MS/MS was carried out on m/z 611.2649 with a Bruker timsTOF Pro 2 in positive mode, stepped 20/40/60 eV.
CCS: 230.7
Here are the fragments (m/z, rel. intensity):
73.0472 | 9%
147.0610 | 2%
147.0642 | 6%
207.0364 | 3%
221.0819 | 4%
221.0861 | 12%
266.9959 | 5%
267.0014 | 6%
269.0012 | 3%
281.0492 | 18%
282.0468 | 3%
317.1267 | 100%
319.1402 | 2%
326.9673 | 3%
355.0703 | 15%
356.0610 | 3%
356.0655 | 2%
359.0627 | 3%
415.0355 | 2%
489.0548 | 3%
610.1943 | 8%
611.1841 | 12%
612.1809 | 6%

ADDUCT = [2M+Na]+
FORMULA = C15H19FN2O3
NAME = (3S,4S)-1-[2-(5-fluoro-2-methoxyphenyl)acetyl]-4-methylpyrrolidine-3-carboxamide
SMILES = COc1ccc(F)cc1CC(=O)N1CC(C)C(C(N)=O)C1
